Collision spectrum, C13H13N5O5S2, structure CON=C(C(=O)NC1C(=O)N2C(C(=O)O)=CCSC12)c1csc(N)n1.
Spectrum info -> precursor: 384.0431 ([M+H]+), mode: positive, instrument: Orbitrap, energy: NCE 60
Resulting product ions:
(44.9794,10.9), (71.9902,11.6), (99.0012,10.4), (125.0044,100.0), (126.0121,75.3), (127.0200,15.0), (140.9993,14.5), (144.0229,10.9), (182.0259,24.9), (183.0338,22.4), (193.0181,11.6), (199.9949,12.3)
